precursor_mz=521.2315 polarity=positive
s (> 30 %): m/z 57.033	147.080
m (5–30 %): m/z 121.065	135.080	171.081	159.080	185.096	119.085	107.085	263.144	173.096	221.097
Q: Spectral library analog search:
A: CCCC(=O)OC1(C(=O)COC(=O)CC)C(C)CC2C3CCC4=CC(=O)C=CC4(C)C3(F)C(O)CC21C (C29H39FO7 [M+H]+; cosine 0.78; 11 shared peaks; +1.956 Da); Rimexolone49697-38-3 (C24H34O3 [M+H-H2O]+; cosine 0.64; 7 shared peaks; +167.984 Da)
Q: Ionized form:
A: [M+H]+
Q: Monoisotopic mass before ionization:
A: 520.2228
Q: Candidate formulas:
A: C17H33ClF4N10S (+1.4 ppm), C24H42Cl2N4S2 (+2.7 ppm), C28H37ClO7 (+2.8 ppm); 170 CHNOPSFCl formulas within 5 ppm
Q: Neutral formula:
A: C28H37ClO7
Q: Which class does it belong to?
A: Pregnane steroids
Q: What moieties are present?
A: ester; ketone; alcohol; steroid-type tetracycle
Q: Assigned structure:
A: CCC(=O)OCC(=O)C1(OC(=O)CC)C(C)CC2C3CCC4=CC(=O)C=CC4(C)C3(Cl)C(O)CC21C
Q: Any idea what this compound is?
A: Beclomethasone dipropionate
Q: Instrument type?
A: Orbitrap ID-X
Q: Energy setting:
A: NCE 60
